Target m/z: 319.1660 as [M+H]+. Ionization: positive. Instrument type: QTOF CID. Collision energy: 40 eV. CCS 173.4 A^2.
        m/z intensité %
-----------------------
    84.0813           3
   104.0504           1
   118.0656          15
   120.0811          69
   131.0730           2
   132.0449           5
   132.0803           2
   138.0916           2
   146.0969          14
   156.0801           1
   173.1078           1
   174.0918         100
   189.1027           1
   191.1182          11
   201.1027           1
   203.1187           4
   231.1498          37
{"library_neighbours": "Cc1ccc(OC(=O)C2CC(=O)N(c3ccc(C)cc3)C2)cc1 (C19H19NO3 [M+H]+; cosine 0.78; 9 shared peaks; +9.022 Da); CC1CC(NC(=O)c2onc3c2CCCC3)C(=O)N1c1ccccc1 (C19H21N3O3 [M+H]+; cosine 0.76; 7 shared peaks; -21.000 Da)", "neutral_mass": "318.1580", "formula": "C17H22N2O4", "fragments": "231.1498 C14H19N2O+; 174.0918 C11H12NO+; 120.0811 C8H10N+", "groups": "ester; amide; lactam; benzene ring", "smiles": "CC(=O)OC(C)(C)C(=O)NC1CC(C)N(c2ccccc2)C1=O"}
